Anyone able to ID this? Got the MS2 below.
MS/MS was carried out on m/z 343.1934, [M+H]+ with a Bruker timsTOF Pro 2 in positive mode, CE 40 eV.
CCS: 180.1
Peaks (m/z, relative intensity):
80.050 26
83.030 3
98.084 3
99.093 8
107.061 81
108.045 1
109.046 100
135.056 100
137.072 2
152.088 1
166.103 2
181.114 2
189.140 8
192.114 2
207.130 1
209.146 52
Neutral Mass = 342.1856
Formula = C19H23FN4O
Rdbe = 10
Smiles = O=C(c1c[nH]nc1C1CC1)N1CCCN(Cc2ccc(F)cc2)CC1
Name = 1-(3-cyclopropyl-1H-pyrazole-4-carbonyl)-4-[(4-fluorophenyl)methyl]-1,4-diazepane
